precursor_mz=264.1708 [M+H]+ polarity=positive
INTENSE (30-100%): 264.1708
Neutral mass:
263.1634
Which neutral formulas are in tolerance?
C14H21N3O2 (+0.6 ppm), C7H21N9S (-2.0 ppm), C11H22FN3O3 (-3.8 ppm), C9H22ClN7 (+3.8 ppm)
So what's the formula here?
C14H21N3O2
Instrument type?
Orbitrap ID-X
Energy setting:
NCE 20%
